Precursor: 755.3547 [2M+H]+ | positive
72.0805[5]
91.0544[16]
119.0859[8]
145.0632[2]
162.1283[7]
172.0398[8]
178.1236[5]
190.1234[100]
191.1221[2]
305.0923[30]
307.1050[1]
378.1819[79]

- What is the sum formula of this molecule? C22H23N3O3
- What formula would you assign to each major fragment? 378.1819 C22H24N3O3+; 305.0923 C18H13N2O3+; 190.1234 C12H16NO+
- Structurally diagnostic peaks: 91.0544 = benzyl/tropylium
- SMILES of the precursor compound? CCN(CC)C(=O)c1ccc(CNC(=O)c2ccc(-c3cnco3)cc2)cc1
- Which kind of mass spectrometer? Bruker timsTOF Pro 2
- Which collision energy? 60 eV
- CCS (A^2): 276.5
